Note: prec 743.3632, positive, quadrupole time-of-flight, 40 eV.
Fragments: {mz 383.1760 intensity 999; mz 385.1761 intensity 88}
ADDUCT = [2M+Na]+
FORMULA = C20H28N2O2S
PRECURSOR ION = C40H56N4NaO4S2+
